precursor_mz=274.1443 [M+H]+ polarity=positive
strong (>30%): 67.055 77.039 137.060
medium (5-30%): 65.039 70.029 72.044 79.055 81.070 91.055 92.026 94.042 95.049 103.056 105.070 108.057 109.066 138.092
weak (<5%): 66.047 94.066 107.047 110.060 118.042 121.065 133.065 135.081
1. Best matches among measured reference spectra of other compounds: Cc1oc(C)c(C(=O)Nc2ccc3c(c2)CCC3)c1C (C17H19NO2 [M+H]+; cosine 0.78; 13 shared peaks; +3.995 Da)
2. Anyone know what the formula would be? C16H19NO3
3. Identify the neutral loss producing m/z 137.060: C8H11NO
4. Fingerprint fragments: 91.055 = benzyl/tropylium, 77.039 = phenyl
5. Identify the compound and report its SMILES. COc1ccc2c(c1)OCCN(C(=O)C1CC=CC1)C2
6. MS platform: Bruker timsTOF Pro 2
7. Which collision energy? 60 eV
8. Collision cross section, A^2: 160.9
